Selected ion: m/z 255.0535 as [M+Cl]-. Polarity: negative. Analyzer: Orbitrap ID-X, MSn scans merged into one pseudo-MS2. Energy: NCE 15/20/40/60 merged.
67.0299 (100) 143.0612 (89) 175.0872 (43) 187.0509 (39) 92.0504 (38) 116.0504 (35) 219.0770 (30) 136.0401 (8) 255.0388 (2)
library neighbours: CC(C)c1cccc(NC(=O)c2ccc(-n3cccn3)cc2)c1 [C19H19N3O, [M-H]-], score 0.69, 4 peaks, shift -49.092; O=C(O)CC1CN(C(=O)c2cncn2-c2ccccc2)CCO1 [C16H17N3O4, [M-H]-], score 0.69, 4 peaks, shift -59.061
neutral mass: 220.0848
formula: C11H12N2O3
groups: carboxylic acid; urea; benzene ring
smiles: O=C(Nc1ccc(C(=O)O)cc1)NC1CC1
